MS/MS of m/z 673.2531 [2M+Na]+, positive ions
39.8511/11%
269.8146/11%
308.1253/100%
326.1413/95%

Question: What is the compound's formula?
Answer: C19H19NO4
Question: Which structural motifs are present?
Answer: carboxylic acid, amide, methoxy, benzene ring
Question: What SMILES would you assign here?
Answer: COc1cc(NC(=O)C2CCCc3ccccc32)ccc1C(=O)O
Question: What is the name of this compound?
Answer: 2-methoxy-4-(1,2,3,4-tetrahydronaphthalene-1-amido)benzoic acid
Question: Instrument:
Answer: Bruker timsTOF Pro 2
Question: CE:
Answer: 60 eV
Question: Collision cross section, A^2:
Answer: 278.0
